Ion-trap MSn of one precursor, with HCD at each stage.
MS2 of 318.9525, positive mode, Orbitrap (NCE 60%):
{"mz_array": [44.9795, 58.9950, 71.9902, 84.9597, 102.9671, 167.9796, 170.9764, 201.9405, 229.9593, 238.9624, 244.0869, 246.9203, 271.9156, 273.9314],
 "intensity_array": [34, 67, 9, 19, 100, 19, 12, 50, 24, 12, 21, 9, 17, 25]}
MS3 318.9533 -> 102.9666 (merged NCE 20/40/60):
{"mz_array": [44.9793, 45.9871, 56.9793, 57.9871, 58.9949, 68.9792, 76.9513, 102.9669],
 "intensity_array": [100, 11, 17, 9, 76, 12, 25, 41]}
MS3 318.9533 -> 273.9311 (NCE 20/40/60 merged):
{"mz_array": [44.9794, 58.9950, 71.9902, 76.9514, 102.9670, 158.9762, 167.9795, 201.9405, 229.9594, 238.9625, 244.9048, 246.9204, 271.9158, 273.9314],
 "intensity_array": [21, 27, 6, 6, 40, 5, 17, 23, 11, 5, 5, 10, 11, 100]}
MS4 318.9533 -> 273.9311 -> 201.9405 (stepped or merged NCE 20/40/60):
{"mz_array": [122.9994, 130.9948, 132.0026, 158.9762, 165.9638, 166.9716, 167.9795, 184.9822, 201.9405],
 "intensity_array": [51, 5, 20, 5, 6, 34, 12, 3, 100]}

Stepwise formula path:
C11H9Cl2N2OS2+ -(CH3NO)-> C10H6Cl2NS2+
ADDUCT	[M+H]+
FORMULA	C11H8Cl2N2OS2
SMILES	NC(=O)CSc1nc(-c2ccc(Cl)cc2Cl)cs1
NAME	2-{[4-(2,4-dichlorophenyl)-1,3-thiazol-2-yl]sulfanyl}acetamide
